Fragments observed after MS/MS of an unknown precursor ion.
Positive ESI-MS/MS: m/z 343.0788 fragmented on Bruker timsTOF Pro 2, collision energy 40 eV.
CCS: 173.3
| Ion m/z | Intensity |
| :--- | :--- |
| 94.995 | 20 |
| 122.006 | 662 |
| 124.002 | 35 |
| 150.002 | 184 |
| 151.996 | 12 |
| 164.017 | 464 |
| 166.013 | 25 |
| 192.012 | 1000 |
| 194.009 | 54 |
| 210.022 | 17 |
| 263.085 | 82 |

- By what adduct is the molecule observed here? [M+H]+
- Suggest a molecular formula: C14H18N2O4S2
- What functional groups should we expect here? amide; sulfone; thiophene
- Deduced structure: Cc1oc(-c2cccs2)nc1C(=O)N(C)C(C)CS(C)(=O)=O
- Identify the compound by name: N-(1-methanesulfonylpropan-2-yl)-N,5-dimethyl-2-(thiophen-2-yl)-1,3-oxazole-4-carboxamide
